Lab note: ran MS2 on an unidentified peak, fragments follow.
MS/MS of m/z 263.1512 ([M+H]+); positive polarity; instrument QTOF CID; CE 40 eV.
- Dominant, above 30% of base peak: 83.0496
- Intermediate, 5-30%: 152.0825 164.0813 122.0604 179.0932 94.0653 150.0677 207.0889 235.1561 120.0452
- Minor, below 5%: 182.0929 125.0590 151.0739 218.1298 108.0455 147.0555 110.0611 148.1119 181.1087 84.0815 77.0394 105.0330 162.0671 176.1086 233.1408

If [M+H]+ is correct, the neutral compound is 263.1512 - 1.0073 = 262.1439 Da.
How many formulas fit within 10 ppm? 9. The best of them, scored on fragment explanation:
C10H19FN4O3 -0.7 ppm, 62%
C11H23N2O3P -2.7 ppm, 71%
C12H23ClN2O2 -3.4 ppm, 56%
C13H18N4O2 +3.6 ppm, 100%
Fragment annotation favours C13H18N4O2, with a +3.6 ppm error and RDBE of 7.
Fragment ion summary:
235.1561 C12H19N4O+, loss of carbon monoxide (CO)
207.0889 C9H11N4O2+, loss of C4H8
179.0932 C8H11N4O+, loss of C5H8O
164.0813 C8H10N3O+, loss of C5H9NO
152.0825 C7H10N3O+, loss of C6H9NO
150.0677 C7H8N3O+, loss of C6H11NO
122.0604 C7H8NO+, loss of C6H11N3O
94.0653 C6H8N+, loss of C7H11N3O2
83.0496 C5H7O+, loss of C8H12N4O
Best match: C1CN(C(=O)C2(C)CC2)CC1c1cc(O)nc(N)n1 [C13H18N4O2]
